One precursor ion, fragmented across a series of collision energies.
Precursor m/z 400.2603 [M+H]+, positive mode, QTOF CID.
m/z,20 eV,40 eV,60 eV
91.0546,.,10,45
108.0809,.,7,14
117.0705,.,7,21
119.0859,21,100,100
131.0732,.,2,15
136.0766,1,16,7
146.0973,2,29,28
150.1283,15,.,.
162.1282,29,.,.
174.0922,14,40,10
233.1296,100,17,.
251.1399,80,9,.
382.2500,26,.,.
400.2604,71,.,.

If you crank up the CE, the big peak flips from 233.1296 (C13H17N2O2+) to 119.0859 (C9H11+).
1. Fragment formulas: 382.2500 C23H32N3O2+; 251.1399 C13H19N2O3+; 233.1296 C13H17N2O2+; 174.0922 C11H12NO+; 162.1282 C11H16N+; 150.1283 C10H16N+; 146.0973 C10H12N+; 136.0766 C8H10NO+
2. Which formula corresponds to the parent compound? C23H33N3O3
3. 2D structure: O=C(C)NCC12CC(C(=O)N(C)Cc3ccc(CC)cc3)(C1)C1(CCNCC1)O2
